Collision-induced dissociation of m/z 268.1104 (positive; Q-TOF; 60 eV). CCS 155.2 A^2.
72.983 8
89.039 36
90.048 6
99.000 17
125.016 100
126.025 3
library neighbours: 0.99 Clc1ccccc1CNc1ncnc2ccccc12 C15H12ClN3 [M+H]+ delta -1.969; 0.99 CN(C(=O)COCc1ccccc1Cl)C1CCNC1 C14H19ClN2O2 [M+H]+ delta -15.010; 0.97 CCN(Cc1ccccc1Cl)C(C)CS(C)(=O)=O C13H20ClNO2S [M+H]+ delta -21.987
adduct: [M+H-NH3]+
formula: C14H21ClN2O2
smiles: C(=O)(CC(CN)CO)N(CC)Cc1ccccc1Cl
name: 4-amino-N-[(2-chlorophenyl)methyl]-N-ethyl-3-(hydroxymethyl)butanamide
